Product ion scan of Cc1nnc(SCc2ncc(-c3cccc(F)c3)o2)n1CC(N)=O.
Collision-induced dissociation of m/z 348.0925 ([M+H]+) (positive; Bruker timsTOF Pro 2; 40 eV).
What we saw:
176.0513 <20%> C10H7FNO+
123.0246 <3%>
121.0453 <100%>
101.0391 <6%>
